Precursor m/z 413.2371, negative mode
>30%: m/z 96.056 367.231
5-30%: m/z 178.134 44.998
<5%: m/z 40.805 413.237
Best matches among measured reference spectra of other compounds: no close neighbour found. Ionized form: [M+HCOO]-. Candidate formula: C19H30F2N4O. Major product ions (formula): 367.231 C19H29F2N4O-, 178.134 C10H16N3-, 96.056 C4H6N3-. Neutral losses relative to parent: CH2O2 (formic acid from the adduct) to 367.231. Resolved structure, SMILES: Cc1cn(C2CCCCC2)nc1NC(=O)NC(C)C1CCC(F)(F)CC1. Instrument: Orbitrap ID-X. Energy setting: merged NCE 15/20/60.
